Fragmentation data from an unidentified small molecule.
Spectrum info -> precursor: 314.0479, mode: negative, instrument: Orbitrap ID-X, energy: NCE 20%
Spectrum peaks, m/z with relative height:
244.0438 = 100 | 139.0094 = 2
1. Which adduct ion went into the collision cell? [M-H]-
2. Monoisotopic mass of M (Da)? 315.0541
3. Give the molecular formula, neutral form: C14H12F3NO2S
4. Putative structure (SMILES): O=C(NCC(O)(c1ccccc1)C(F)(F)F)c1ccsc1
